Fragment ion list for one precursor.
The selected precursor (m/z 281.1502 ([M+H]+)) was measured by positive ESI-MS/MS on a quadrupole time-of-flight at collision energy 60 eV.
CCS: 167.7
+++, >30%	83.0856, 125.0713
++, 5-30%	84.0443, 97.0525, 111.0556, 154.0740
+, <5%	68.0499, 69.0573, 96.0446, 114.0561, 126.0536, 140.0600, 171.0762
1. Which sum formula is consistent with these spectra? C14H20N2O4
2. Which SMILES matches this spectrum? Cn1c(COC(=O)C2(C)CCCC2)cc(=O)n(C)c1=O
